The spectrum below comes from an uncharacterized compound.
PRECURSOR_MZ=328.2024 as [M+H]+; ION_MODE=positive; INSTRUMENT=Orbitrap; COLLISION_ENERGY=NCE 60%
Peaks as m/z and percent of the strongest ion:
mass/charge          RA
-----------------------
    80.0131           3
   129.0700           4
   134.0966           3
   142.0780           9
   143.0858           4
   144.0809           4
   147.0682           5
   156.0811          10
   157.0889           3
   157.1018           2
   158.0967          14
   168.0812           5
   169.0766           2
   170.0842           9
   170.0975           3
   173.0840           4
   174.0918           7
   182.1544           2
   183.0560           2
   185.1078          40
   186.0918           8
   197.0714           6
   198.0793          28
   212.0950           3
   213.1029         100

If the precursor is [M+H]+, then M = 328.2024 - 1.0073 = 327.1951 Da.
We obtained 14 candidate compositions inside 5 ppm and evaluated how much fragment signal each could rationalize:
C11H27ClFN7O +0.5 ppm, 42%
C10H27FN7O2P +1.0 ppm, 76%
C19H25N3O2 +1.4 ppm, 99%
C9H23F2N9O2 +2.6 ppm, 39%
C14H26ClN7 +4.0 ppm, 50%
Chosen: C19H25N3O2. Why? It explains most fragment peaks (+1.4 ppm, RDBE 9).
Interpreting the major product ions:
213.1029 C13H13N2O+, loss of C6H13NO
198.0793 C12H10N2O+, loss of C7H16NO
197.0714 C12H9N2O+, loss of C7H17NO
185.1078 C12H13N2+, loss of C7H13NO2
170.0842 C11H10N2+, loss of C8H16NO2
Suggested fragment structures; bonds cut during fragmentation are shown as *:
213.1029 *Cn1nc(-c2ccc(C)c(C)c2)ccc1=O
198.0793 *n1nc(-c2ccc(C)c(C)c2)ccc1=O
197.0714 *n1nc(-c2ccc(C)c(C)c2)ccc1=O
The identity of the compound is Cc1ccc(-c2ccc(=O)n(CC(=O)NCCC(C)C)n2)cc1C, formula C19H25N3O2.
